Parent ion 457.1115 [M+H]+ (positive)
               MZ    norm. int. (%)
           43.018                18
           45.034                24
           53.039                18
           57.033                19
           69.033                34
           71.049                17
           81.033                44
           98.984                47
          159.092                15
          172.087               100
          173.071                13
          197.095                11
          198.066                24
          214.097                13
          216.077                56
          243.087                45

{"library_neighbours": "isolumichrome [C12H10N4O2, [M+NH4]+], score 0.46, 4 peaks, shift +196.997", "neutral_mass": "456.1046", "formula": "C17H21N4O9P", "rdbe": "10", "groups": "alcohol, phosphate, benzene ring, pyrimidine", "smiles": "Cc1cc2nc3c(=O)[nH]c(=O)nc-3n(CC(O)C(O)C(O)COP(=O)(O)O)c2cc1C", "name": "flavin mononucleotide", "main_genus": "Homo", "instrument": "Orbitrap ID-X", "collision_energy": "NCE 60"}
